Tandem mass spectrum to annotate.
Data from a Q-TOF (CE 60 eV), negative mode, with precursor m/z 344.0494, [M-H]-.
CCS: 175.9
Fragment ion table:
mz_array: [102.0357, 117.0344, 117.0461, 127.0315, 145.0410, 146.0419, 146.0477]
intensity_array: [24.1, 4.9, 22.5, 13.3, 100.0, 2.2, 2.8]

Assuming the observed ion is [M-H]-, M is 344.0494 + 1.0073 = 345.0567 Da.
formula_candidates=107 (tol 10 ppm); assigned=C16H9F2N3O4; error=+1.6 ppm; rdbe=13
Major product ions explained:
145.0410 C8H5N2O-, loss of C8H3F2NO3
117.0461 C7H5N2-, loss of C9H3F2NO4
Match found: C16H9F2N3O4 / O=C(Nc1ccc2c(c1)OC(F)(F)O2)c1n[nH]c(=O)c2ccccc12
